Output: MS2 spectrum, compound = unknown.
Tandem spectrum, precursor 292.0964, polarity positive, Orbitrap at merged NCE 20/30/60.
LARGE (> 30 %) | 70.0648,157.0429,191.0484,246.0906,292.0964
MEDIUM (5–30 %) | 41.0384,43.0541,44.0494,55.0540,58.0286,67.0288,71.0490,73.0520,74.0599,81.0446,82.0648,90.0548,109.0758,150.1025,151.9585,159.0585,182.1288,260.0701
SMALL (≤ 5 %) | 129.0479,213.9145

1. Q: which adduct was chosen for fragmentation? [M+H]+
2. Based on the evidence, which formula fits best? C10H17N3O5S
3. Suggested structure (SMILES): C(C)(C)c1ncc(S(=O)(=O)NC(COC)C(=O)O)[nH]1
